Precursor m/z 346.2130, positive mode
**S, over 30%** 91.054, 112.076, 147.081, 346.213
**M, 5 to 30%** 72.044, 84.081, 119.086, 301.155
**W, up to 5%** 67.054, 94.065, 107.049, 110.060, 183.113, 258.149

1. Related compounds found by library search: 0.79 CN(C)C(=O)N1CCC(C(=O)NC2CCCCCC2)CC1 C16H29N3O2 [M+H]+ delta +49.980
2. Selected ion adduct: [M+H]+
3. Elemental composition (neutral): C19H27N3O3
4. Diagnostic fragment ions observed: 91.054 = benzyl/tropylium; 84.081 = tetrahydropyridinium (piperidine type)
5. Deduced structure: CC(NC(=O)C1CCN(C(=O)N(C)C)CC1)C1COc2ccccc21
6. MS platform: Bruker timsTOF Pro 2
7. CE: 20/40/60 eV combined
8. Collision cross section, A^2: 176.2
